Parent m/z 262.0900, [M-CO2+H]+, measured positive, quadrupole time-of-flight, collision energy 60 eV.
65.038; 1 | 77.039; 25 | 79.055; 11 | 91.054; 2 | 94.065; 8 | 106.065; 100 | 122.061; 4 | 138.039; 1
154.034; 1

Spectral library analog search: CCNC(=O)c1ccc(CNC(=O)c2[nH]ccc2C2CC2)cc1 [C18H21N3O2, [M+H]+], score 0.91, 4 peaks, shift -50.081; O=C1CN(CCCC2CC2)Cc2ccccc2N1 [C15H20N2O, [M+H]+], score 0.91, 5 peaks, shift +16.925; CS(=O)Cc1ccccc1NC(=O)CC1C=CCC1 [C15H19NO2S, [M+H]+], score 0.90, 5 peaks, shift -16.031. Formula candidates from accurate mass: C15H15NO4S (+1.2 ppm), C15H13ClFN3O (-1.9 ppm), C16H16FNS2 (+5.7 ppm), C6H14F3N7S2 (+7.0 ppm); 53 CHNOPSFCl formulas within 10 ppm. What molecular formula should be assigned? C15H15NO4S. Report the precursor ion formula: C14H16NO2S+. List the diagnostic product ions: 77.039 = phenyl. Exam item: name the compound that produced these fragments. 4-(N-methyl-4-methylbenzenesulfonamido)benzoic acid. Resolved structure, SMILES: Cc1ccc(S(=O)(=O)N(C)c2ccc(C(=O)O)cc2)cc1.
